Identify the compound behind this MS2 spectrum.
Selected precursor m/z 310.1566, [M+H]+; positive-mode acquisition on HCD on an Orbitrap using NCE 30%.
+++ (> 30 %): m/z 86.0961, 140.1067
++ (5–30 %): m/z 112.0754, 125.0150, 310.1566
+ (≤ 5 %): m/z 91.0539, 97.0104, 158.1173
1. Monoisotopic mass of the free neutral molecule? 309.1496
2. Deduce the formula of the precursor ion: C17H25ClNO2+
3. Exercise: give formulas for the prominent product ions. 158.1173 C8H16NO2+, 140.1067 C8H14NO+, 125.0150 C7H6Cl+, 112.0754 C6H10NO+, 86.0961 C5H12N+
4. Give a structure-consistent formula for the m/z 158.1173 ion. C8H16NO2+
5. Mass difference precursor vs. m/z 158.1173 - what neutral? C9H9Cl
6. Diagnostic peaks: 125.0150 = chlorobenzyl, 91.0539 = benzyl/tropylium
7. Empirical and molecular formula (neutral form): C17H24ClNO2
8. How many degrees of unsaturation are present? 6
9. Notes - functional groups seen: amide, benzene ring, piperidine, aryl chloride
10. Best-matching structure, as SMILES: O=C(CCOCCCc1ccc(Cl)cc1)N1CCCCC1
